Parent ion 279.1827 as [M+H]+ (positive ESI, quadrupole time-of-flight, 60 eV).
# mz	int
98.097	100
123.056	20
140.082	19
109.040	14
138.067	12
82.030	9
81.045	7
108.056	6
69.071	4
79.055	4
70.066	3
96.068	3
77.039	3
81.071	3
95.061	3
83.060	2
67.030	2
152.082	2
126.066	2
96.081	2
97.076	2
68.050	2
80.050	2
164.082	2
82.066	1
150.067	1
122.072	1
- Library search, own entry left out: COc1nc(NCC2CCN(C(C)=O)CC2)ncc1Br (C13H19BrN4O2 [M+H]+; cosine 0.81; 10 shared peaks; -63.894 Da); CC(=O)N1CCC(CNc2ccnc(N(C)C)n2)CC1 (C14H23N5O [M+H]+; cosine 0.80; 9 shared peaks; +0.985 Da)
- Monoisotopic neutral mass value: 278.1743
- Formula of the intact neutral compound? C14H22N4O2
- In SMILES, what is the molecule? COc1nc(C)cc(NCC2CCN(C(C)=O)CC2)n1
